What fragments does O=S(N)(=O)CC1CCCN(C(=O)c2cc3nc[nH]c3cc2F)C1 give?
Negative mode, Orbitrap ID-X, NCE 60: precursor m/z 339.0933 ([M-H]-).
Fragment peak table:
strong (>30%): 61.970 [NOS-] 78.973 [HNO2S-] 79.981 [H2NO2S-] 258.104 [C14H13FN3O-]
medium (5-30%): 63.962 [O2S-] 134.028 [C4H8NO2S-] 135.036 [C7H4FN2-] 148.044 [C5H10NO2S-] 170.035 [C9H4N3O-] 177.070 [C6H13N2O2S-] 178.041 184.051 [C10H6N3O-] 190.041 204.057 238.098 [C14H12N3O-] 274.099
